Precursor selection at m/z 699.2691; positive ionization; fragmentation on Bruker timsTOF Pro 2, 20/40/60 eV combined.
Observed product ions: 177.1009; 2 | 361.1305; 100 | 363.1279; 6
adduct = [2M+Na]+
formula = C17H23ClN2O3
rdbe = 7
smiles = Cc1c(Cl)cccc1OCC(=O)N1CCCC(CCC(N)=O)C1
